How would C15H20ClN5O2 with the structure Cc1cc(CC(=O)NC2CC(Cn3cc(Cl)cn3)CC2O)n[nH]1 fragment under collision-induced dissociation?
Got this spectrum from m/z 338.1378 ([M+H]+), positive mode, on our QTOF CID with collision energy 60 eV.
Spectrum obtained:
mz[77.0394]=40 [C6H5+] / mz[79.0549]=34 [C6H7+] / mz[80.0498]=2 [C5H6N+] / mz[81.0584]=4 [C5H7N+] / mz[95.0610]=100 [C5H7N2+] / mz[96.0813]=19 [C6H10N+] / mz[97.0653]=2 [C6H9O+] / mz[103.0062]=12 [C3H4ClN2+] / mz[114.0920]=2 [C6H12NO+] / mz[115.0064]=3 [C4H4ClN2+] / mz[123.0556]=7 [C6H7N2O+]
Ion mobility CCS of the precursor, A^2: 181.4
